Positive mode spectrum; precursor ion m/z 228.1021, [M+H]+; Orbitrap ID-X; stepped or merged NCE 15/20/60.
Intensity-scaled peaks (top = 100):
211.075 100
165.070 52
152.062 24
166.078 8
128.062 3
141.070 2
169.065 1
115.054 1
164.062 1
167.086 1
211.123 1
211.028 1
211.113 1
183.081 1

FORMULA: C14H13NO2
SMILES: NCc1ccc(-c2cccc(C(=O)O)c2)cc1
NAME: 4'-(Aminomethyl)-biphenyl-3-carboxylic acid
